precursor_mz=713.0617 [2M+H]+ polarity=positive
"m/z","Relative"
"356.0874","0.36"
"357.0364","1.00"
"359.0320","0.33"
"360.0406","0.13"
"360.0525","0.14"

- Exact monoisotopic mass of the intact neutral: 356.0273
- What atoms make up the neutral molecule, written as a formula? C16H13BrN4O
- Give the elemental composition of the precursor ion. C32H27Br2N8O2+
- MS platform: Bruker timsTOF Pro 2
- CE: 40 eV
- Collision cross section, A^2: 242.4
